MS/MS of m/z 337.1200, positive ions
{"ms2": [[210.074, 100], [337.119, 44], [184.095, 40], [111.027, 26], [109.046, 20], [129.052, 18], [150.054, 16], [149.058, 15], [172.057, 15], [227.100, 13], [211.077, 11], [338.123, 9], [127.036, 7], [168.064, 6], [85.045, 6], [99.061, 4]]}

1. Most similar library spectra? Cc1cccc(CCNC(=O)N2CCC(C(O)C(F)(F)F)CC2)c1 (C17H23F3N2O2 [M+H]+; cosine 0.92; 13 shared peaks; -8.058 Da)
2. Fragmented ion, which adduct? [M+H]+
3. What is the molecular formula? C14H19F3N2O2S
4. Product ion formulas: 210.074 C8H11F3NO2+, 184.095 C7H13F3NO+, 150.054 C8H8NO2+, 129.052 C4H8F3O+, 109.046 C4H7F2O+
5. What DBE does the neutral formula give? 5
6. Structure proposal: O=C(NCCc1cccs1)N1CCC(C(O)C(F)(F)F)CC1
7. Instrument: Bruker timsTOF Pro 2
8. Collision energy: 20/40/60 eV combined
9. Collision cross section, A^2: 171.9
